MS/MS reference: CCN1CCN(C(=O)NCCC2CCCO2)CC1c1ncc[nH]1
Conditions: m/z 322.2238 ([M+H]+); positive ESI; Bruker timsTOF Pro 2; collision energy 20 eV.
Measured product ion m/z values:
113.1079  43 | 181.1452  89 | 254.1868  100 | 322.2243  53
